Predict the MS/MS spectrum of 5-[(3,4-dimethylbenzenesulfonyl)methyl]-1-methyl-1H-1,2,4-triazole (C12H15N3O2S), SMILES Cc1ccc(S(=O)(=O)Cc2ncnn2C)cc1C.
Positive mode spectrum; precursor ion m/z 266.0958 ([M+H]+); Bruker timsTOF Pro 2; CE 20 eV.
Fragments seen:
|mz|I|ion|
|:---|:---|:---|
|266.096|100|C12H16N3O2S+|
|153.037|96|C8H9OS+|
|112.051|4||
|97.064|51||
|96.056|12|C4H6N3+|
CCS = 161.7
